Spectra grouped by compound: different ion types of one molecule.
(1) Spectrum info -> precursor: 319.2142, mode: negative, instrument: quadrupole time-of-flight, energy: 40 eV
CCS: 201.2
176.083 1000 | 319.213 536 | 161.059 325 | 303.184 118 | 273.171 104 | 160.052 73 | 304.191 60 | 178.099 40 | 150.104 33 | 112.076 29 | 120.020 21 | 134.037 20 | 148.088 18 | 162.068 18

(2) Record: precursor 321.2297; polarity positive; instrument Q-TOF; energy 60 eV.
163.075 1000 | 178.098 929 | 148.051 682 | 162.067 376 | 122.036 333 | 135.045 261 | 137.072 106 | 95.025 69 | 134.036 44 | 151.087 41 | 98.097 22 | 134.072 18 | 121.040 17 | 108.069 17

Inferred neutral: 320.2215 from 319.2142 as [M-H]-, 320.2224 from 321.2297 as [M+H]+
formula	C17H28N4O2
fragments	from the [M+H]+ precursor, 178.098 C9H12N3O+; 162.067 C8H8N3O+; 148.051 C7H6N3O+; 135.045 C8H7O2+; 122.036 C5H4N3O+
smiles	CCOCC1CCCN(C(=O)Nc2cnc(C(C)(C)C)nc2)C1
